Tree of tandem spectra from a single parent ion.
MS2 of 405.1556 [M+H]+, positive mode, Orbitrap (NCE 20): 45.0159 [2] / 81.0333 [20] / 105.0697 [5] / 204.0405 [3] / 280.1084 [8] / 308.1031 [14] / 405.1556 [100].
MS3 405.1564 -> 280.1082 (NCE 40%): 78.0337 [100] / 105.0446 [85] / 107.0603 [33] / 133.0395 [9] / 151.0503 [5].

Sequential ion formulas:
C22H21N4O4+ -(C6H7NO2)-> C16H14N3O2+
Neutral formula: C22H20N4O4
Putative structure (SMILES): O=C(Cn1c(=O)n(CCc2ccccc2)c(=O)c2ncccc21)NCc1ccco1
